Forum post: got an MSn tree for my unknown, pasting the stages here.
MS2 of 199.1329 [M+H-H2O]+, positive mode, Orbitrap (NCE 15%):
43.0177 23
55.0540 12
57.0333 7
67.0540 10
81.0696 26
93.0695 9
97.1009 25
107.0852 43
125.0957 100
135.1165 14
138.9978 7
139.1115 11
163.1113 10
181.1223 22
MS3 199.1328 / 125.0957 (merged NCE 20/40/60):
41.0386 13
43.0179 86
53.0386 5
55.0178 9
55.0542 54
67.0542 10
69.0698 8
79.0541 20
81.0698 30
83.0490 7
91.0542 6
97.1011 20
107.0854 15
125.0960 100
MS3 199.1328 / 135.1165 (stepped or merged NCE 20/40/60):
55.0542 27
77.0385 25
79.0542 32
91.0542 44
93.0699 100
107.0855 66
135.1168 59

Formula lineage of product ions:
C11H19O3+, minus C3H6O2 gives C8H13O+
C11H19O3+, minus CH4O3 gives C10H15+
{"formula": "C11H20O4", "class": "Oxolanes", "smiles": "C1CC(CC(O)CC)OC1C(C)C(=O)O", "name": "Homononactinic acid"}
